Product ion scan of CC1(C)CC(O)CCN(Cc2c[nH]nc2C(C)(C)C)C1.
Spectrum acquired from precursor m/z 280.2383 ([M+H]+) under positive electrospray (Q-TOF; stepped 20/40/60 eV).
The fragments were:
S (> 30 %): 122.0844 [C7H10N2+], 137.1080 [C8H13N2+], 144.1387 [C8H18NO+]
M (5–30 %): 95.0611, 121.0764 [C7H9N2+], 126.1283 [C8H16N+], 280.2390 [C16H30N3O+]
W (≤ 5 %): 83.0611 [C4H7N2+]
